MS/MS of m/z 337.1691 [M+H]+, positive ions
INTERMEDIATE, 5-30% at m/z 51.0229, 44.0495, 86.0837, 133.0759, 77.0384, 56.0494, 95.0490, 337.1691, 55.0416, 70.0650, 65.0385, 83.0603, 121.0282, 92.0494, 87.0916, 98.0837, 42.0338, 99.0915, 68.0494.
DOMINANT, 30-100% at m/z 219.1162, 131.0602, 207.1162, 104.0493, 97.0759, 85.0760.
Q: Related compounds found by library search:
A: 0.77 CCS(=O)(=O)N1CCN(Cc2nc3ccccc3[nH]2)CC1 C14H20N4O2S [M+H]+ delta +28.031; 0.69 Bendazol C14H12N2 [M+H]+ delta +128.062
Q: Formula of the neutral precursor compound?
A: C16H24N4O2S
Q: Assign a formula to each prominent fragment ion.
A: 219.1162 C9H19N2O2S+; 207.1162 C8H19N2O2S+; 131.0602 C8H7N2+; 97.0759 C5H9N2+; 86.0837 C4H10N2+; 85.0760 C4H9N2+; 51.0229 C4H3+; 44.0495 C2H6N+
Q: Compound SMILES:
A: CCCCS(=O)(=O)N1CCN(Cc2nc3ccccc3[nH]2)CC1
Q: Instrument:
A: Orbitrap ID-X, MSn scans merged into one pseudo-MS2
Q: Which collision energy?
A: stepped or merged NCE 20/30/40/45/60
